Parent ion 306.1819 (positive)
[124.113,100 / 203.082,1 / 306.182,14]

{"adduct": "[M+H]+", "neutral_mass": "305.1739", "candidate_formulas": "C13H24FN3O4 (-1.5 ppm), C16H23N3O3 (+2.2 ppm), C11H24ClN7O (+5.0 ppm), C11H23F4N3O2 (+6.5 ppm), C9H20FN9O2 (+7.3 ppm); 15 CHNOPSFCl formulas within 10 ppm", "formula": "C16H23N3O3", "smiles": "COC(=O)c1[nH]c(C)cc1NC(=O)C(C1CC1)N1CCCC1", "instrument": "Bruker timsTOF Pro 2", "collision_energy": "20 eV", "ccs": "177.1"}
